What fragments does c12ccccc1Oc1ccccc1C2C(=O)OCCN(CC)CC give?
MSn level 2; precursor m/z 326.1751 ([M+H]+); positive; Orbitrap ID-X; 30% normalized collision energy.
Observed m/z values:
strong (>30%): 100.112 [C6H14N+] 181.065 [C13H9O+]
medium (5-30%): 133.064 [C9H9O+] 326.175 [C20H24NO3+]
weak (<5%): 72.081 [C4H10N+]
